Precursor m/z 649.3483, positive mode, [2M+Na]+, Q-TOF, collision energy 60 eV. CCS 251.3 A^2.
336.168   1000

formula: C18H23N3O2
